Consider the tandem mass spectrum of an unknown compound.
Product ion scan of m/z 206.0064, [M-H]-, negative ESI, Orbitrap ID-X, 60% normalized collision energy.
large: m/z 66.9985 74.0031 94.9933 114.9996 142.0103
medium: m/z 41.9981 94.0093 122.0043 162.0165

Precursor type [M-H]-; M(neutral) = 206.0064 + 1.0073 = 207.0137 Da.
Tolerance 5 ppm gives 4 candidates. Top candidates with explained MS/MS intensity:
C5H9N3O2S2 +0.3 ppm, 4%
C10H3F2NO2 +2.4 ppm, 94%
C13H5NS -2.9 ppm, 21%
C7H4F3NO3 -3.1 ppm, 100%
C7H4F3NO3 explains the most fragment signal, so it is taken as the formula (-3.1 ppm, 5 rings plus double bonds).
Explaining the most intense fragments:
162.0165 C6H3F3NO-, loss of carbon dioxide (CO2)
142.0103 C6H2F2NO-, loss of CHFO2
122.0043 C6HFNO-, loss of CH2F2O2
74.0031 C5N-, loss of C2H3F3O3
41.9981 CNO-, loss of C6H3F3O2; cyanate
Substructures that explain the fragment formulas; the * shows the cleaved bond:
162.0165 *c1cc(C(F)(F)F)c[nH]c1=O
Correct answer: O=C(O)c1cc(C(F)(F)F)c[nH]c1=O with formula C7H4F3NO3
